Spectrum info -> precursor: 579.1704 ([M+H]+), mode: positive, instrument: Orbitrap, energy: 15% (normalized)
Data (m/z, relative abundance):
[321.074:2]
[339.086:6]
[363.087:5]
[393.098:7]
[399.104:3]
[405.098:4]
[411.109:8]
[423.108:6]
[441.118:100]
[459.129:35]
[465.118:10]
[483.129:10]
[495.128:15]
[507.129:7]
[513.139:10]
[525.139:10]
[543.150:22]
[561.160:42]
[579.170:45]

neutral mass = 578.1636
precursor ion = C27H31O14+
fragments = 561.160 C27H29O13+, 543.150 C27H27O12+, 525.139 C27H25O11+, 513.139 C26H25O11+, 495.128 C26H23O10+, 465.118 C25H21O9+, 459.129 C23H23O10+, 441.118 C23H21O9+
neutral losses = H2O (water) to 561.160, H4O2 (two waters) to 543.150
formula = C27H30O14
name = chrisin-6,8-C-glycoside
smiles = O=c1cc(-c2ccccc2)oc2c(C3OC(CO)C(O)C(O)C3O)c(O)c(C3OC(CO)C(O)C(O)C3O)c(O)c12
reported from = Passiflora quadrangularis, Lychnophora ericoides
